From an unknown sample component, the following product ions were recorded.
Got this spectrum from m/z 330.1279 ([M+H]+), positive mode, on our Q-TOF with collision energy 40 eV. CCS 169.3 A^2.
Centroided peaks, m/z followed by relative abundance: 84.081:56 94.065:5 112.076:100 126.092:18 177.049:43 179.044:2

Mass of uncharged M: 329.1198
Molecular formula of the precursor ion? C17H20N3O2S+
Fragment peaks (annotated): 177.049 C9H9N2S+, 126.092 C7H12NO+, 112.076 C6H10NO+, 94.065 C6H8N+, 84.081 C5H10N+
What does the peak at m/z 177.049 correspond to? C9H9N2S+
Proposed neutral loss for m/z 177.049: C8H11NO2
Diagnostic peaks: 84.081 = tetrahydropyridinium (piperidine type)
What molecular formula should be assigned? C17H19N3O2S
What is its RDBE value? 10
Functional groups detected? amide; benzene ring; piperidine; thiazole
Propose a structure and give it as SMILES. CC(=O)N1CCC(C(=O)Nc2cccc(-c3nccs3)c2)CC1
